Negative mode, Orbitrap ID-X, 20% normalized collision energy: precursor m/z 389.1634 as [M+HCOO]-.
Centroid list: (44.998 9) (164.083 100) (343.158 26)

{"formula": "C18H21FN4O2", "neutral_losses": "CH2O2 (formic acid from the adduct) to 343.158", "groups": "amide; urea; benzene ring; pyridine; aryl fluoride", "smiles": "Cc1cc(F)ccc1C(C)NC(=O)Nc1ccc(C(=O)N(C)C)cn1"}
